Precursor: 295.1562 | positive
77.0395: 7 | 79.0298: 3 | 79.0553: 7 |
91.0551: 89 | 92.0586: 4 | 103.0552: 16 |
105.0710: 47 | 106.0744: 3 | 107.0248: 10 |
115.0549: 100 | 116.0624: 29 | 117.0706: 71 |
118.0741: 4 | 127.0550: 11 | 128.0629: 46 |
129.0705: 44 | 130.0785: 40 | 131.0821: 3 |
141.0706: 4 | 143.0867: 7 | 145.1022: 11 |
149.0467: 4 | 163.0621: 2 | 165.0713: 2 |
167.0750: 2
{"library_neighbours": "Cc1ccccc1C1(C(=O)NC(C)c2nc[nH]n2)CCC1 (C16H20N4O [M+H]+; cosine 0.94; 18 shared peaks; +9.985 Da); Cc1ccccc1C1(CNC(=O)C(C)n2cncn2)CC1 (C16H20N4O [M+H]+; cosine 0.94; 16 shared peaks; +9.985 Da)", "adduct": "[M+H]+", "formula": "C17H18N4O", "precursor_ion": "C17H19N4O+", "fragments": "130.0785 C10H10+; 129.0705 C10H9+; 128.0629 C10H8+; 117.0706 C9H9+; 116.0624 C9H8+; 115.0549 C9H7+; 105.0710 C8H9+; 91.0551 C7H7+", "smiles": "Cc1noc2ncnc(NCC3CCCc4ccccc43)c12", "instrument": "Bruker timsTOF Pro 2", "collision_energy": "60 eV", "ccs": "166.5"}
